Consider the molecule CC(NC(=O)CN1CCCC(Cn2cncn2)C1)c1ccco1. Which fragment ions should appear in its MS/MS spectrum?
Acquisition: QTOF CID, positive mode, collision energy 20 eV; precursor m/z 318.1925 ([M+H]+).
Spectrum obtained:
Short (<5%): 249.160
Medium (5-30%): 155.119
Tall (>30%): 95.050, 179.130, 224.151, 318.193
